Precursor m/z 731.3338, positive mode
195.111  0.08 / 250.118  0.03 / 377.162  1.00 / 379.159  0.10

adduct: [2M+Na]+
formula: C16H26N4O3S
fragments: 377.162 C16H26N4NaO3S+; 195.111 C8H16N2NaO2+
smiles: COCCN1CCCN(C(=O)NCC(C)c2ncc(C)s2)CC1=O
instrument: Bruker timsTOF Pro 2
collision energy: stepped 20/40/60 eV
ccs: 271.1
